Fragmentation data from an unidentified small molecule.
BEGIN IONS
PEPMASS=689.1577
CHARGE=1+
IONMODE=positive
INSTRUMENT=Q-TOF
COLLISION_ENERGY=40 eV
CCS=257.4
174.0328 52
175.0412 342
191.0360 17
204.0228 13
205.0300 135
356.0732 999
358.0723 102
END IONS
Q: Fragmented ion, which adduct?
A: [2M+Na]+
Q: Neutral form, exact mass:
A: 333.0835
Q: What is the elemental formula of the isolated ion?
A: C34H32F2N2NaO6S2+
Q: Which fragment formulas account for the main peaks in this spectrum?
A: 174.0328 C8H6FNNaO+
Q: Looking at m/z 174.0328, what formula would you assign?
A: C8H6FNNaO+
Q: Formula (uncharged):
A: C17H16FNO3S
Q: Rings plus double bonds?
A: 10
Q: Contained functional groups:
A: aniline nitrogen, sulfonamide, benzene ring, aryl fluoride
Q: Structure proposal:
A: O=S(=O)(c1ccc2c(c1)CCC2)N1CCOc2cccc(F)c21
